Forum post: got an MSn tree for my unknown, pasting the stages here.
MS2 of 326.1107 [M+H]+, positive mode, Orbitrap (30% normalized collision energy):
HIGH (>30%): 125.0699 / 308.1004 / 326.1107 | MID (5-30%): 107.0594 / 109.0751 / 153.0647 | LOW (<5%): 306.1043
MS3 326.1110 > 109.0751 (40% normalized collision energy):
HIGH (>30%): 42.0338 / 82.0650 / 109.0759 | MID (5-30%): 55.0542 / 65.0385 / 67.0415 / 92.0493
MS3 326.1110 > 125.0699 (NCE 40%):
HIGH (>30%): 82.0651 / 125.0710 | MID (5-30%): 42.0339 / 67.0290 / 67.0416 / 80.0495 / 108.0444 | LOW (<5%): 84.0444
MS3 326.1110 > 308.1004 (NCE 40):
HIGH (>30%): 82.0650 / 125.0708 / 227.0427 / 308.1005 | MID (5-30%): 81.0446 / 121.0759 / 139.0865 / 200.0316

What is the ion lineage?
C15H15F3N3O2+ -(C9H6F3NO2)-> C6H9N2+
C15H15F3N3O2+ -(H2O)-> C15H13F3N3O+
Q: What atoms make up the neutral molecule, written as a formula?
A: C15H14F3N3O2
Q: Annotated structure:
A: c1(C)cc(C)nc(C(=O)Nc2cc(C(F)(F)F)ccc2OC)n1
